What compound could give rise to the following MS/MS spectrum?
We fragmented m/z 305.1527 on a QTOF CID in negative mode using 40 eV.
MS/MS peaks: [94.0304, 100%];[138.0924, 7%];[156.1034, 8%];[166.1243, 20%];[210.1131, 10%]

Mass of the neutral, [M-H]- basis: 305.1527 + 1.0073 = 306.1600 Da
Entry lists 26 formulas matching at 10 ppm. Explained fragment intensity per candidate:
C13H23FN2O5 +2.9 ppm, 100%
C9H22N8O2S +4.4 ppm, 100%
C16H22N2O4 +6.6 ppm, 100%
Candidate C16H22N2O4 preferred (+6.6 ppm, RDBE 7); candidates such as C13H23FN2O5 achieve the same coverage only with more heteroatom kinds.
What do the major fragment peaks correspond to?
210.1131 C11H16NO3-, loss of C5H5NO
166.1243 C10H16NO-, loss of C6H5NO3
156.1034 C8H14NO2-, loss of C8H7NO2
138.0924 C8H12NO-, loss of C8H9NO3
94.0304 C5H4NO-, loss of C11H17NO3
These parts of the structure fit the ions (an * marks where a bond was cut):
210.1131 *CCC(=O)N1CCCCC1CCC(=O)O
166.1243 *CCC(=O)N1CCCCC1CC*
156.1034 *N1CCCCC1CCC(=O)O
94.0304 *n1ccccc1=O
Confirmed: O=C(O)CCC1CCCCN1C(=O)CCn1ccccc1=O (C16H22N2O4).
